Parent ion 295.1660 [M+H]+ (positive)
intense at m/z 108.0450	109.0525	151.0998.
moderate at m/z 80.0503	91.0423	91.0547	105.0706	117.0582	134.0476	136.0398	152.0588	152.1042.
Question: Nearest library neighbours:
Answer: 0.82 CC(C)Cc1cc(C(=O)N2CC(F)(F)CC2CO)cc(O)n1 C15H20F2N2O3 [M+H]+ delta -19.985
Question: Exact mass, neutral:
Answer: 294.1580
Question: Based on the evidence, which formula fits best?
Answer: C15H22N2O4
Question: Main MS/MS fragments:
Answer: 152.0588 C7H8N2O2+, 151.0998 C9H13NO+, 136.0398 C7H6NO2+, 117.0582 C8H7N+, 109.0525 C6H7NO+, 108.0450 C6H6NO+, 91.0423 C6H5N+, 80.0503 C5H6N+
Question: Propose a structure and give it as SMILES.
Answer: CC(C)Cc1cc(C(=O)NC(C(=O)O)C(C)C)cc(O)n1
Question: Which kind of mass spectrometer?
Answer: Bruker timsTOF Pro 2
Question: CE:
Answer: 60 eV
Question: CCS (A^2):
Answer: 179.7
